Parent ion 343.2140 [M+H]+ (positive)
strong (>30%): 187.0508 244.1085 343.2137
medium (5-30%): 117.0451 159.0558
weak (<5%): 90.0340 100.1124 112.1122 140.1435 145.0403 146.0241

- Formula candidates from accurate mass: C16H27FN4O3 (0.0 ppm), C13H32Cl2N6 (+0.5 ppm), C19H26N4O2 (+3.4 ppm), C14H27ClN8 (+5.9 ppm), C13H31ClN4O4 (+9.8 ppm); 32 CHNOPSFCl formulas within 10 ppm
- Write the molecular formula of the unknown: C19H26N4O2
- Total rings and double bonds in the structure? 9
- Which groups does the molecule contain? amide, tertiary amine, benzene ring, piperidine
- Structure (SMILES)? Cc1nc(-c2ccc(C(=O)NCCCN3CCCC(C)C3)cc2)no1
- Proposed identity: 4-(5-methyl-1,2,4-oxadiazol-3-yl)-N-[3-(3-methylpiperidin-1-yl)propyl]benzamide
- Which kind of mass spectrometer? Bruker timsTOF Pro 2
- Which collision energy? 20/40/60 eV combined
- Collision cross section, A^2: 189.9
